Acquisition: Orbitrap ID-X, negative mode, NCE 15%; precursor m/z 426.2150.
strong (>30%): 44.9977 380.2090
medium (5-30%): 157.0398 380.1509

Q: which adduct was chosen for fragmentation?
[M+HCOO]-
Possible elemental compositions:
C21H27N5O2 (+0.8 ppm), C16H30F3N5S (-1.6 ppm), C19H32N3O3P (-3.5 ppm); 19 CHNOPSFCl formulas within 5 ppm
Top-ranked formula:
C21H27N5O2
Annotated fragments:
380.2090 C21H26N5O2-
What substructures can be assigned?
amide, benzene ring, morpholine
Structure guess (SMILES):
CC1(C)CN(C(=O)Cc2ccc(-n3cnnn3)cc2)CC2(CC3CCC2C3)O1
